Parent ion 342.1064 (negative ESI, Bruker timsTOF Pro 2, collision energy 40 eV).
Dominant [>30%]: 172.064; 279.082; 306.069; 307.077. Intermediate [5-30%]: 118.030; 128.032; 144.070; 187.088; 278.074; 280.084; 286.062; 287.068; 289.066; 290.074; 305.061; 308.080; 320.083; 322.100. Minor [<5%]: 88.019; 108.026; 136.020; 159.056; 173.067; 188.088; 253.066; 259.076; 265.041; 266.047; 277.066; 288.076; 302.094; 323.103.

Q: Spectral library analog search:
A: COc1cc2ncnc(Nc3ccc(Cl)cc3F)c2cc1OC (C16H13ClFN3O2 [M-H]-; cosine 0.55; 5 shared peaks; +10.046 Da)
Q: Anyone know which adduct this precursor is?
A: [M-H]-
Q: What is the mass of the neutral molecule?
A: 343.1132
Q: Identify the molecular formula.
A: C18H15F2N3O2
Q: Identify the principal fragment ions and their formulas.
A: 307.077 C17H10FN3O2-, 306.069 C17H9FN3O2-, 172.064 C10H8N2O-
Q: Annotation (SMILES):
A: COc1cccc(-c2nc(C(=O)Nc3ccc(F)cc3F)c(C)[nH]2)c1
